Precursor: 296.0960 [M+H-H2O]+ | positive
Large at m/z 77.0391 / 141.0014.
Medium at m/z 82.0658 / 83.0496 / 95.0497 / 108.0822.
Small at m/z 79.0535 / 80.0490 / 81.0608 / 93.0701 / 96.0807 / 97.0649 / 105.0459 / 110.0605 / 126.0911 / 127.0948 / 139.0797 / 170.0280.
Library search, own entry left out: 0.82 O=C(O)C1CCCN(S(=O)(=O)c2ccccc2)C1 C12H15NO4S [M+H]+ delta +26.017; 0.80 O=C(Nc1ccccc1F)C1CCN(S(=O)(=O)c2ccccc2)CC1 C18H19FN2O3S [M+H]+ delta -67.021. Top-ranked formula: C14H19NO5S. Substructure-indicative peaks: 77.0391 = phenyl. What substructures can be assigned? carboxylic acid; sulfonamide; benzene ring. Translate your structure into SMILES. O=C(O)C(CNS(=O)(=O)c1ccccc1)C1CCOCC1. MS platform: Bruker timsTOF Pro 2. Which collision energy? 40 eV. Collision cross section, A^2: 164.5.
